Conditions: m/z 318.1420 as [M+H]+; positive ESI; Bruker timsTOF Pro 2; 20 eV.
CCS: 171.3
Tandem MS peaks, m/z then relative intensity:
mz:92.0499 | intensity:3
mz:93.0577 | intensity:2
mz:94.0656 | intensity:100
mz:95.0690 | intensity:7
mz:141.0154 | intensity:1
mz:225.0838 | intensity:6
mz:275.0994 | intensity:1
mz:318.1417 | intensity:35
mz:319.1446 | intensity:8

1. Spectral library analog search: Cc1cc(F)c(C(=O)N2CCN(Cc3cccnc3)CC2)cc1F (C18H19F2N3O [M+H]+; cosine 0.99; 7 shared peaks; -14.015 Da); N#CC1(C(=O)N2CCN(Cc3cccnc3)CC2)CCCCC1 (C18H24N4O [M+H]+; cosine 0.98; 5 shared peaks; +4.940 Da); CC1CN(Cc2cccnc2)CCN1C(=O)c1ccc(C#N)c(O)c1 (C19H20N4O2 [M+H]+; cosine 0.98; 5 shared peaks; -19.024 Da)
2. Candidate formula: C17H17F2N3O
3. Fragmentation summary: 225.0838 C11H11F2N2O+, 94.0656 C6H8N+, 92.0499 C6H6N+
4. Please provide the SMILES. O=C(c1cccc(F)c1F)N1CCN(Cc2cccnc2)CC1
